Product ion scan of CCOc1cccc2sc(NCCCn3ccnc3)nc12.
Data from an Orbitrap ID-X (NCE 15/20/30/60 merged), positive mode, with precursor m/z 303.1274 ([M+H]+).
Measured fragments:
m/e	Abund
152.0164	0.03
178.0325	0.03
179.0275	0.28
189.0244	0.03
191.0274	0.10
205.0432	0.05
206.0510	0.19
207.0588	0.21
235.0901	1.00
303.1278	0.14
